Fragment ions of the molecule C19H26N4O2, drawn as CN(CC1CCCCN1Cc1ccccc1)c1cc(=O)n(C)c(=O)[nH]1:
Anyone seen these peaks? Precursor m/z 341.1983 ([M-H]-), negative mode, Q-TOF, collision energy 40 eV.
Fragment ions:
| m/z | rel. int. |
|---|---|
| 125.036 | 14 |
| 152.046 | 100 |
| 154.061 | 69 |
| 341.197 | 28 |
